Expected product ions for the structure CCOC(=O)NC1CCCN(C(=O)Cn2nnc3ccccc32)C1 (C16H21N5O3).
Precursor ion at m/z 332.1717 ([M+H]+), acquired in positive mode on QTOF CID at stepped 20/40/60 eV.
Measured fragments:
strong (>30%): 304.166 258.124 213.124 185.129 171.114 84.081 83.073 82.066
medium (5-30%): 185.093 139.088 132.045 125.084 125.072 122.061 96.081 68.050
